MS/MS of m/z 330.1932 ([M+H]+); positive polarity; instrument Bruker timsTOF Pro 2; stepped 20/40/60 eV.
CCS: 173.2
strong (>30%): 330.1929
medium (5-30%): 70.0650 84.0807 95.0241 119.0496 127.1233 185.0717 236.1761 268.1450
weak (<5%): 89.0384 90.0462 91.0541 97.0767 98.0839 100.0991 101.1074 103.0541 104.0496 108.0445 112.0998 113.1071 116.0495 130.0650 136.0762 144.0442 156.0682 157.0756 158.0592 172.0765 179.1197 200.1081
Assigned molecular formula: C17H23N5O2. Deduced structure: CN1CCN(CCOc2ccc(NC(=O)c3cnc[nH]3)cc2)CC1.
